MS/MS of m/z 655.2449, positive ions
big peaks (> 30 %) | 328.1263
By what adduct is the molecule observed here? [2M+H]+. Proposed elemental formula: C18H15F2N3O. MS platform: Bruker timsTOF Pro 2. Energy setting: 20 eV. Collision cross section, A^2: 233.0.
